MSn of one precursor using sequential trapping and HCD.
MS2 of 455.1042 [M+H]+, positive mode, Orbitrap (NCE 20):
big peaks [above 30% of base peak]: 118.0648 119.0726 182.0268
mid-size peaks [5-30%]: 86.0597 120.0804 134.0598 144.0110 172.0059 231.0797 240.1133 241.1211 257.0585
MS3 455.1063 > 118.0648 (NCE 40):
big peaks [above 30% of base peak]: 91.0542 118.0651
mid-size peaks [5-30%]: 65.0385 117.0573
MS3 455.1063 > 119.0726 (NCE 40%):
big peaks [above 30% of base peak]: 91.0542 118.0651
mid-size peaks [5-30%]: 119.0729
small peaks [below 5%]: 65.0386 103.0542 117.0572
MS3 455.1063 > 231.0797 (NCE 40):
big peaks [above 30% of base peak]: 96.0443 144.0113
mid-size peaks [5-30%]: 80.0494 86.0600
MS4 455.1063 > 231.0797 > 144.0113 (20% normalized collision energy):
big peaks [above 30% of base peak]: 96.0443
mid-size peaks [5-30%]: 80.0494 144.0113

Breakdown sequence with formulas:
C18H23N4O6S2+ -(C10H15N3O6S2)-> C8H8N+
C18H23N4O6S2+ -(C10H14N3O6S2)-> C8H9N+
C18H23N4O6S2+ -(C9H8N2O3S)-> C9H15N2O3S+ -(C4H9NO)-> C5H6NO2S+
{"formula": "C18H22N4O6S2", "smiles": "Cn1cc(S(=O)(=O)N2CCOCC2)cc1C(=O)NS(=O)(=O)N1CCc2ccccc21"}
